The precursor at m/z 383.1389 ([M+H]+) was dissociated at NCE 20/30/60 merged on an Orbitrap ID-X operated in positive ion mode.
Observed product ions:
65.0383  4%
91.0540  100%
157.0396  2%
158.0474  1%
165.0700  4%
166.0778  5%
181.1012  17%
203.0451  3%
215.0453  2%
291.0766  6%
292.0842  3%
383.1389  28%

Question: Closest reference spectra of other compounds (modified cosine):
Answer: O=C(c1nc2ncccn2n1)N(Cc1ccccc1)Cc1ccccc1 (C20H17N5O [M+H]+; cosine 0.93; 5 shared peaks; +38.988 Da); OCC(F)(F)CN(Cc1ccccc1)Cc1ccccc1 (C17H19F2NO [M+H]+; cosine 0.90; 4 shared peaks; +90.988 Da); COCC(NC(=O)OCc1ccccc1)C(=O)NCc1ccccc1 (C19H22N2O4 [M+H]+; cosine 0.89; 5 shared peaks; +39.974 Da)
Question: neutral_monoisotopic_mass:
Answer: 382.1317
Question: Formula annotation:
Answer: C24H18N2O3
Question: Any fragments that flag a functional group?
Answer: 91.0540 = benzyl/tropylium
Question: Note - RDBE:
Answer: 17
Question: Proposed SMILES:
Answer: c12cc(OCc3ccccc3)c(OCc3ccccc3)cc1[nH]cc(C#N)c2=O
Question: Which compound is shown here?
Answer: 6,7-bis(benzyloxy)-4-oxo-1,4-dihydroquinoline-3-carbonitrile
